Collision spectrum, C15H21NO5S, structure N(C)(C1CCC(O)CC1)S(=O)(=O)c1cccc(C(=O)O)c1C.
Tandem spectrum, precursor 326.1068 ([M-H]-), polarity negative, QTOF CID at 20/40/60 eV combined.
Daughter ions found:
184.044/100 <C8H10NO2S->
326.108/56 <C15H20NO5S->
155.017/51 <C7H7O2S->
192.071/19 <C7H14NO3S->
91.056/5 <C7H7->
120.081/5
64.971/4 <HO2S->
63.964/2 <O2S->
CCS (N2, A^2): 176.9
